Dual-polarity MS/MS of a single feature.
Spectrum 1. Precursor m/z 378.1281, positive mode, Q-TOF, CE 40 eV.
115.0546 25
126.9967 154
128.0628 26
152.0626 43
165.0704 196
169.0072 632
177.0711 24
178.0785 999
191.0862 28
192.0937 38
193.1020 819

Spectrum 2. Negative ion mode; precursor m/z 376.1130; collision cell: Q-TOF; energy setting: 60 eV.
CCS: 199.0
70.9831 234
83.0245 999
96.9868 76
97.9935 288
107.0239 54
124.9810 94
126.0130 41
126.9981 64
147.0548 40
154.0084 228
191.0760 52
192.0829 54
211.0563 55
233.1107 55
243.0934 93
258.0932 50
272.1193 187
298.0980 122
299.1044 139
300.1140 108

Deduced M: 377.1208 from 378.1281 as [M+H]+; 377.1203 from 376.1130 as [M-H]-.
FORMULA	C21H19N3O2S
FRAGMENTS	from the [M-H]- precursor, 154.0084 C5H4N3OS-; 126.0130 C4H4N3S-; 124.9810 C4HN2OS-; 97.9935 C3H2N2S-; 96.9868 C3HN2S-
SMILES	CC(=O)Nc1nc(C(=O)N2CC=C(c3cccc4ccccc34)CC2)cs1
NAME	N-{4-[4-(naphthalen-1-yl)-1,2,3,6-tetrahydropyridine-1-carbonyl]-1,3-thiazol-2-yl}acetamide
